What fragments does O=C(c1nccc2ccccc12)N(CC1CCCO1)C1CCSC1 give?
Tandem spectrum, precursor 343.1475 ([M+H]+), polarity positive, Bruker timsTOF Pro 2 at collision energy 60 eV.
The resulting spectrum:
77.0386 2 = C6H5+; 85.0107 4 = C4H5S+; 87.0265 25 = C4H7S+; 101.0390 8; 128.0501 100 = C9H6N+.
